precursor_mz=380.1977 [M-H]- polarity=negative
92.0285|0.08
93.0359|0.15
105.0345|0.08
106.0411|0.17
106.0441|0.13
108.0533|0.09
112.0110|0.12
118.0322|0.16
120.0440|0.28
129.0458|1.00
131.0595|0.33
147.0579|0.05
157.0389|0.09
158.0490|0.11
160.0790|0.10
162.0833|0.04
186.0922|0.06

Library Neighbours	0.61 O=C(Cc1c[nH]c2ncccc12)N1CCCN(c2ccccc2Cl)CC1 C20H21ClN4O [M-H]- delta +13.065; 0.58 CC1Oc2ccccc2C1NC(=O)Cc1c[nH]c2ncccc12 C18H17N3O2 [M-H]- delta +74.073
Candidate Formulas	C22H27N3O3 (-0.7 ppm), C14H28FN5O6 (+6.9 ppm), C20H24FN7 (-7.2 ppm); 51 CHNOPSFCl formulas within 10 ppm
Formula	C22H27N3O3
Groups	amide, alcohol, methoxy, benzene ring, pyridine
Smiles	COc1ccc(CN(C(=O)Cc2c[nH]c3ncccc23)C(CO)C(C)C)cc1
Instrument	Bruker timsTOF Pro 2
Collision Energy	60 eV
Ccs	198.4
